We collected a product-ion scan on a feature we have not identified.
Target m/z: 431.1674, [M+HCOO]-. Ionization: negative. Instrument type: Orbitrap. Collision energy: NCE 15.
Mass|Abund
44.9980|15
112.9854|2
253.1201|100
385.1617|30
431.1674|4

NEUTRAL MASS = 386.1703
PRECURSOR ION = C19H23N6O6-
FRAGMENTS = 385.1617 C18H21N6O4-, 253.1201 C13H13N6-
FORMULA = C18H22N6O4
RDBE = 11
CLASS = Nucleosides, nucleotides, and analogues / Purine nucleosides
SMILES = Nc1ccc(CCNc2ncnc3c2ncn3C2OC(CO)C(O)C2O)cc1
NAME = APNEA
